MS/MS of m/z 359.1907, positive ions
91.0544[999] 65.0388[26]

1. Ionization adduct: [M+H]+
2. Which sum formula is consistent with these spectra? C19H26N4OS
3. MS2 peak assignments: 91.0544 C7H7+
4. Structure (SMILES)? CC1CC(N(C)C(=O)c2csc(CN)n2)CCN1Cc1ccccc1
5. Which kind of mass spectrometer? Bruker timsTOF Pro 2
6. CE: 60 eV
7. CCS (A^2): 187.3
